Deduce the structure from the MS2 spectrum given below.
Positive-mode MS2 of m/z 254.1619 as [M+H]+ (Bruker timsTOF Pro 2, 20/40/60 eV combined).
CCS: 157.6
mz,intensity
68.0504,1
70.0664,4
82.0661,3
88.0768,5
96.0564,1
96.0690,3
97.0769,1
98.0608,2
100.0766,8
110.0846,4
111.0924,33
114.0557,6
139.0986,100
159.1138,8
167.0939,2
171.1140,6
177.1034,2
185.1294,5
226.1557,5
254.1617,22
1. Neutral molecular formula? C11H19N5O2
2. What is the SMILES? CN(CC(=O)N1CCOCC1)Cc1cn(C)nn1
